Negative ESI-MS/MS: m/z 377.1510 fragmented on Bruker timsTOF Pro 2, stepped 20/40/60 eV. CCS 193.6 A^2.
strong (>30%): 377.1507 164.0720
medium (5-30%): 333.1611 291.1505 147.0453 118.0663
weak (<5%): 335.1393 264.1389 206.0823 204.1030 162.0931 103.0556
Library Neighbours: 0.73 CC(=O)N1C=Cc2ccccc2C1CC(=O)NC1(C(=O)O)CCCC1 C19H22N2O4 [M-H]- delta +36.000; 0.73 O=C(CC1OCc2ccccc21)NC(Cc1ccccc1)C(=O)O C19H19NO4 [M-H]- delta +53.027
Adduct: [M-H]-
Neutral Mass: 378.1580
Candidate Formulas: C22H22N2O4 (+0.8 ppm), C17H25F3N2O2S (-1.6 ppm), C19H29ClF2OS (-3.4 ppm), C23H23FN2S (+4.4 ppm); 101 CHNOPSFCl formulas within 10 ppm
Formula: C22H22N2O4
Precursor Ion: C22H21N2O4-
Neutral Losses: CO2 (carbon dioxide) to 333.1611
Smiles: CC(=O)N1C=Cc2ccccc2C1CC(=O)NC(Cc1ccccc1)C(=O)O
